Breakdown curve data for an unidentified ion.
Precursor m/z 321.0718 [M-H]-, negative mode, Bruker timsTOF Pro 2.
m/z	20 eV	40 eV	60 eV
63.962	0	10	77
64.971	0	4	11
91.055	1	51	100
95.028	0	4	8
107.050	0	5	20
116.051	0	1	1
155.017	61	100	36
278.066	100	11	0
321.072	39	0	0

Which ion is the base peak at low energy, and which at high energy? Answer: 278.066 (C14H13FNO2S-) and 91.055 (C7H7-), respectively.
Q: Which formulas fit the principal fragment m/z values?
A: 278.066 C14H13FNO2S-; 155.017 C7H7O2S-; 91.055 C7H7-; 64.971 HO2S-; 63.962 O2S-
Q: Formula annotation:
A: C15H15FN2O3S
Q: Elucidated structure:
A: Cc1ccccc1S(=O)(=O)NC(C(N)=O)c1ccc(F)cc1
